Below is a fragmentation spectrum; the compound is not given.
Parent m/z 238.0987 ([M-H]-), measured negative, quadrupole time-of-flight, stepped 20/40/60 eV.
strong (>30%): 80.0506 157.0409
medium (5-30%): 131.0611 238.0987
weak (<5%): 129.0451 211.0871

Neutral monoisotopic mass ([M-H]-): 238.0987 + 1.0073 = 239.1060 Da
Taking C14H13N3O from the 10 candidates at 10 ppm (+0.5 ppm error, RDBE 10).
Interpreting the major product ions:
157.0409 C9H5N2O-, loss of C5H7N
131.0611 C8H7N2-, loss of C6H5NO
80.0506 C5H6N-, loss of C9H6N2O
Fragment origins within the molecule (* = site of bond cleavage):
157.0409 *C(=O)Nc1ccc(CC#N)cc1
131.0611 *Nc1ccc(CC#N)cc1
80.0506 *c1cc[nH]c1C
Formula C14H13N3O - structure Cc1[nH]ccc1C(=O)Nc1ccc(CC#N)cc1.
